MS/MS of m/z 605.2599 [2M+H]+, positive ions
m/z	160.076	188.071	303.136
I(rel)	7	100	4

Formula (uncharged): C16H18N2O4. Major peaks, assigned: 303.136 C16H19N2O4+; 188.071 C11H10NO2+; 160.076 C10H10NO+. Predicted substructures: carboxylic acid, amide, lactam, benzene ring, pyrrolidine. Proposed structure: O=C(O)C1CCN(C(=O)c2cccc(N3CCCC3=O)c2)C1. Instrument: Bruker timsTOF Pro 2. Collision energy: 60 eV. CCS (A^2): 225.8.
